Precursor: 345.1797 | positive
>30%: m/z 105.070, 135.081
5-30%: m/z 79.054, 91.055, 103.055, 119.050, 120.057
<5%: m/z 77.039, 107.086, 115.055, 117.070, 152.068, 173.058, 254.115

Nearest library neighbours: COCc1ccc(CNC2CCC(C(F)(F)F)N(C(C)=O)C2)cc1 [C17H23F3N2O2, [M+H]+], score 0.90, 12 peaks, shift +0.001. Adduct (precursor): [M+H]+. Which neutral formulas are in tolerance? C17H26F2N2OS (-2.8 ppm), C19H24N2O4 (-3.4 ppm), C17H23F3N2O2 (+3.7 ppm), C13H30Cl2N4O2 (-6.3 ppm), C14H24N4O6 (+8.2 ppm); 47 CHNOPSFCl formulas within 10 ppm. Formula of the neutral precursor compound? C17H23F3N2O2. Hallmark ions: 91.055 = benzyl/tropylium; 77.039 = phenyl. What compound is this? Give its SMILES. FC(F)(F)C1CCC(NC(C)=O)CN1Cc1ccc(COC)cc1. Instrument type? Bruker timsTOF Pro 2. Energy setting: 40 eV. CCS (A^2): 175.0.
